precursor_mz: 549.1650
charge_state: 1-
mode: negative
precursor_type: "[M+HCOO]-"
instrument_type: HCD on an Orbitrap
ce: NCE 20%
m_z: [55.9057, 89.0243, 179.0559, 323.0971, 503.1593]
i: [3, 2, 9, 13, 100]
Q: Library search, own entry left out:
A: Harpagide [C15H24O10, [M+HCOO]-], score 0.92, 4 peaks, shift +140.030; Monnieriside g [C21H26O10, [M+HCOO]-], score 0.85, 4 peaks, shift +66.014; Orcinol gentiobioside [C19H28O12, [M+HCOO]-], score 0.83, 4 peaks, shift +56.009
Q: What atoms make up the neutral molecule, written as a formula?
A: C18H32O16
Q: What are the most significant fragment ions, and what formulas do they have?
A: 503.1593 C18H31O16-; 323.0971 C12H19O10-; 179.0559 C6H11O6-
Q: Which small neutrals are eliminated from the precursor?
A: CH2O2 (formic acid from the adduct) to 503.1593
Q: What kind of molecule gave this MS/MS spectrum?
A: Organooxygen compounds / Carbohydrates and carbohydrate conjugates
Q: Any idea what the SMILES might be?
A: OCC1OC(OC2C(O)C(CO)OC2(CO)OC2OC(CO)C(O)C(O)C2O)C(O)C(O)C1O
Q: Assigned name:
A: Melezitose
